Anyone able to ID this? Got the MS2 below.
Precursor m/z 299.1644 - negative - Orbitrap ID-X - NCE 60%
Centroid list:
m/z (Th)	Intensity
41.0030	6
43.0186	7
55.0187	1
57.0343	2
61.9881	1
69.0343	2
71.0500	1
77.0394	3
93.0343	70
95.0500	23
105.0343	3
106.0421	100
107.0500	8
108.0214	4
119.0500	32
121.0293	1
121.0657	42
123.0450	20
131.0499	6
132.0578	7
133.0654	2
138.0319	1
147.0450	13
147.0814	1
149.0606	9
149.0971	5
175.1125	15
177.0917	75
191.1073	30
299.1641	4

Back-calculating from [M-H]-, 299.1644 + 1.0073 yields a neutral mass of 300.1717 Da.
Tolerance 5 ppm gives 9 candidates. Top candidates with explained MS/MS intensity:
C14H25ClN4O 0.0 ppm, 70%
C13H25N4O2P +0.5 ppm, 100%
C12H21FN6O2 +2.2 ppm, 100%
C19H24O3 -2.9 ppm, 100%
C10H26FN4O3P -3.3 ppm, 54%
Equal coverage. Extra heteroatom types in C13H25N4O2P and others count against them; C19H24O3 stands (-2.9 ppm, RDBE 8).
Fragments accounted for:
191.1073 C12H15O2-, loss of C7H8O
177.0917 C11H13O2-, loss of C8H10O
121.0657 C8H9O-, loss of C11H14O2
119.0500 C8H7O-, loss of C11H16O2
106.0421 C7H6O-, loss of C12H17O2
95.0500 C6H7O-, loss of C13H16O2
93.0343 C6H5O-, loss of C13H18O2
Metabolite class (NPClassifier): Shikimates and Phenylpropanoids; Diarylheptanoids; Linear diarylheptanoids
Our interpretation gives (+)-Centrolobol (C19H24O3): c1cc(O)ccc1CCC(O)CCCCc1ccc(O)cc1
